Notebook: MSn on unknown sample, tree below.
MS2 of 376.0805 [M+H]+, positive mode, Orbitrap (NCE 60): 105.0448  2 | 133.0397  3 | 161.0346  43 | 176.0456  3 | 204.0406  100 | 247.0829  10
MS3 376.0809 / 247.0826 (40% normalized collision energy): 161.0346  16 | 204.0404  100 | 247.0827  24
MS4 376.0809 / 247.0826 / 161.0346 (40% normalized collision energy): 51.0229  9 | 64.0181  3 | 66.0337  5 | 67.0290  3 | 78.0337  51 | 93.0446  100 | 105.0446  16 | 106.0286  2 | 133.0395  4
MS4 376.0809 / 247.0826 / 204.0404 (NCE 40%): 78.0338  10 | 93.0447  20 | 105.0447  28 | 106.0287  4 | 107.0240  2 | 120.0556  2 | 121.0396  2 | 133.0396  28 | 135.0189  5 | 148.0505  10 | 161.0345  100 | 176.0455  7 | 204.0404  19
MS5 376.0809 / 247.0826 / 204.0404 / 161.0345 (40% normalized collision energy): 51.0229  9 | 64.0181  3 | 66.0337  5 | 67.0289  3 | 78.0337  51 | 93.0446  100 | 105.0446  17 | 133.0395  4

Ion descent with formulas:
C16H15ClN5O4+, minus C5H4ClNO gives C11H11N4O3+, minus C3H6N2O gives C8H5N2O2+
C16H15ClN5O4+, minus C5H4ClNO gives C11H11N4O3+, minus C2H5N gives C9H6N3O3+, minus CHNO gives C8H5N2O2+
{"formula": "C16H14ClN5O4", "smiles": "Cn1c(=O)[nH]c(=O)c2cc(C(=O)NCCOc3ncccc3Cl)cnc21"}
